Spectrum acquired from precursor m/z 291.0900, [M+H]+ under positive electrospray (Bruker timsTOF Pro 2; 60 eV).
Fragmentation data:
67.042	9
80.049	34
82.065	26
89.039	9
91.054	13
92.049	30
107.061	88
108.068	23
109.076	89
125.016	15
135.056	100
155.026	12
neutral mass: 290.0822
fragments: 135.056 C7H7N2O+, 125.016 C7H6Cl+, 109.076 C6H9N2+, 108.068 C6H8N2+, 107.061 C6H7N2+, 92.049 C6H6N+, 91.054 C7H7+, 80.049 C5H6N+
formula: C15H15ClN2O2
rdbe: 9
groups: amide, methoxy, benzene ring, pyridine, aryl chloride
smiles: COc1cc(Cl)cc(CC(=O)Nc2cnccc2C)c1
name: 2-(3-chloro-5-methoxyphenyl)-N-(4-methylpyridin-3-yl)acetamide
